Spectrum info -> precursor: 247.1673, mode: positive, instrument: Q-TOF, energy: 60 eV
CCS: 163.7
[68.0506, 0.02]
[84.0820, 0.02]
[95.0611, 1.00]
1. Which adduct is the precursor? [M+H]+
2. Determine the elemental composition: C12H18N6
3. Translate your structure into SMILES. Cn1cc(Cn2cc(CN3CCCC3)nn2)cn1
